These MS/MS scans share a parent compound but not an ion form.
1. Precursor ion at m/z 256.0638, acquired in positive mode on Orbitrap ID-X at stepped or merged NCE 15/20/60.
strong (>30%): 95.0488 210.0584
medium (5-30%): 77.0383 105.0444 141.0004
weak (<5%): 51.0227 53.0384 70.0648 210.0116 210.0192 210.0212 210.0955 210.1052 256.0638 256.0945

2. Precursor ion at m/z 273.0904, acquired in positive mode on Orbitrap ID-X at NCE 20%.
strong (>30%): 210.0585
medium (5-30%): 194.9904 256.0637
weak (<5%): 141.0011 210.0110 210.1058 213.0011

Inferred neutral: 255.0565 from 256.0638 as [M+H]+, 255.0566 from 273.0904 as [M+NH4]+
Formula	C11H13NO4S
Fragments	from the [M+H]+ precursor, 210.0584 C10H12NO2S+; 141.0004 C6H5O2S+; 77.0383 C6H5+; 53.0384 C4H5+
Class	Organic acids and derivatives > Carboxylic acids and derivatives
Smiles	OC(=O)C1CCCN1S(=O)(=O)c1ccccc1
Name	(2R)-1-(benzenesulfonyl)pyrrolidine-2-carboxylic acid
